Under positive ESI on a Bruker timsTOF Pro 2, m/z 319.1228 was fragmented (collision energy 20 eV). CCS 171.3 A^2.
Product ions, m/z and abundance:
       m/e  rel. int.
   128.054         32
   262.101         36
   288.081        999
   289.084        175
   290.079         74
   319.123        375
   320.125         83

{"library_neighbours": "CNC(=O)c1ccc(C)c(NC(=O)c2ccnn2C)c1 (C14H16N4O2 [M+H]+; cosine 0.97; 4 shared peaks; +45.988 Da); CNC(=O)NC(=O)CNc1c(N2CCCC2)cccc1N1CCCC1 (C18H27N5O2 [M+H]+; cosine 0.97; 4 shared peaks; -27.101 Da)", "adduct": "[M+H]+", "candidate_formulas": "C10H21F3N4S2 (-1.4 ppm), C15H18N4O2S (+1.5 ppm), C14H20ClFN2O3 (+2.8 ppm), C17H19ClN2O2 (+6.3 ppm); 60 CHNOPSFCl formulas within 10 ppm", "formula": "C15H18N4O2S", "neutral_losses": "CH5N (methylamine) to 288.081", "smiles": "CCCc1ncc(C(=O)Nc2cccc(NC(=O)NC)c2)s1"}
